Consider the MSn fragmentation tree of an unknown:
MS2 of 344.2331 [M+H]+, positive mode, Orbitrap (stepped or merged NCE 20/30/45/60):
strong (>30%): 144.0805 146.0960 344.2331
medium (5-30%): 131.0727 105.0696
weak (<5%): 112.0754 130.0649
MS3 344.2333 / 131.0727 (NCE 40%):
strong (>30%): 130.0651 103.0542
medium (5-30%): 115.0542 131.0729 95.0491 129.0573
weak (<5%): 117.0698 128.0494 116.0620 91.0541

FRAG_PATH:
C20H30N3O2+, minus C11H21N2O2 gives C9H9N+
FORMULA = C20H29N3O2
SMILES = CC(C)C(=O)N1CCC(C(=O)NC2CN(C)Cc3ccccc32)CC1
